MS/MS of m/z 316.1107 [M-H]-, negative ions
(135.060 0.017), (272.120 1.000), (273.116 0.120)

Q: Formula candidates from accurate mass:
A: C16H16FN3O3 (+1.3 ppm), C12H15N9S (+2.7 ppm), C11H19N5O4S (+6.9 ppm); 50 CHNOPSFCl formulas within 10 ppm
Q: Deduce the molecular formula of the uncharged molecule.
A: C16H16FN3O3
Q: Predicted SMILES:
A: Cn1nccc1C(NC(=O)C1CCc2cc(F)ccc21)C(=O)O
Q: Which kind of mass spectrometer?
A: Bruker timsTOF Pro 2
Q: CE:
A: 20 eV
Q: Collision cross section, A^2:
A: 262.5
